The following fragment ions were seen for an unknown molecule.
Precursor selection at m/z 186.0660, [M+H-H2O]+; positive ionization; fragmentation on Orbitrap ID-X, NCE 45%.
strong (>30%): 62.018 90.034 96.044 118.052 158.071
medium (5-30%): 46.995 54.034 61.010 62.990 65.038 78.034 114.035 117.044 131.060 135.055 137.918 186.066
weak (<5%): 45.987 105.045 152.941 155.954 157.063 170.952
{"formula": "C10H9N3O2", "smiles": "Cc1cc(C(=O)O)nn1-c1ccccn1"}
